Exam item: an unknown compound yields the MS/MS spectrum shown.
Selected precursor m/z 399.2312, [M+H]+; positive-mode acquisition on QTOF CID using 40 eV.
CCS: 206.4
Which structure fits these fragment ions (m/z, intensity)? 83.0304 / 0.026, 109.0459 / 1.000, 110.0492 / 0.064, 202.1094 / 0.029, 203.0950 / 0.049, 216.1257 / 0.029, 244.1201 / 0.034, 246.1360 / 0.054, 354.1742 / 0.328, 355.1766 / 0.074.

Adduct [M+H]+ -> M = 399.2312 - 1.0073 = 398.2239 Da
Taking C21H27FN6O from the 64 candidates at 10 ppm (+2.2 ppm error, RDBE 11).
With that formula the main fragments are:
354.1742 C19H21FN5O+, loss of dimethylamine or ethylamine (C2H7N)
246.1360 C12H16N5O+, loss of C9H12FN
244.1201 C12H14N5O+, loss of C9H14FN
109.0459 C7H6F+, loss of C14H22N6O; fluorobenzyl
Compound: Cc1nn(C)c(C)c1-c1cc(C(=O)N(CCN(C)C)Cc2ccc(F)cc2)[nH]n1; Formula: C21H27FN6O
